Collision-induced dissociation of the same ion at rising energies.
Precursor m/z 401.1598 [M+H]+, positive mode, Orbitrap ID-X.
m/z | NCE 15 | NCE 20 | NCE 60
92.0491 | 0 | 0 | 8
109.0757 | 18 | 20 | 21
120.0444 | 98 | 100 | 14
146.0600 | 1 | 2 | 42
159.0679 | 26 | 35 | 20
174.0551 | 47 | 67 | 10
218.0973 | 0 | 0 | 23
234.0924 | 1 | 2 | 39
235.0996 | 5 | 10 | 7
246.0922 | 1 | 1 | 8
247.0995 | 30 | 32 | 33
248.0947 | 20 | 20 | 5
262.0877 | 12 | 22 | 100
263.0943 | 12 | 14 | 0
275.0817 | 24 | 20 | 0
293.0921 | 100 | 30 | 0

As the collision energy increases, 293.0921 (C17H13N2O3+) gives way to 262.0877 (C17H12NO2+) as the dominant ion.
Fragments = 293.0921 C17H13N2O3+; 275.0817 C17H11N2O2+; 262.0877 C17H12NO2+; 248.0947 C16H12N2O+; 218.0973 C16H12N+; 159.0679 C10H9NO+; 146.0600 C9H8NO+; 120.0444 C7H6NO+
Formula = C23H20N4O3
Name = BoNT-IN-1
Smiles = Cc1ccnc(NC(c2ccccc2[N+](=O)[O-])c2ccc3ccc(C)nc3c2O)c1
